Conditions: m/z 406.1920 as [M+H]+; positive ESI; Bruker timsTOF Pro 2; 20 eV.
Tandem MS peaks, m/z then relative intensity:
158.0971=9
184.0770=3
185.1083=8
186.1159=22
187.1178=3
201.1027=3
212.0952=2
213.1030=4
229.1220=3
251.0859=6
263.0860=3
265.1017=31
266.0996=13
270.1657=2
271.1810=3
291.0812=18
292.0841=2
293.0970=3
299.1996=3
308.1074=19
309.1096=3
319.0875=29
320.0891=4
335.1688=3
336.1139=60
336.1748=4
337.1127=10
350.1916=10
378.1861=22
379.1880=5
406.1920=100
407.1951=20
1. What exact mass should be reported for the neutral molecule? 405.1835
2. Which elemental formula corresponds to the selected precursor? C19H28N5O3S+
3. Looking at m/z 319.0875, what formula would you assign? C14H15N4O3S+
4. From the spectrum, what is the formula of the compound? C19H27N5O3S
5. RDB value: 9
6. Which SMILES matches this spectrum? CCC(CC)NC(=O)c1nnn(-c2cccc3c2CCN(S(C)(=O)=O)C3)c1C
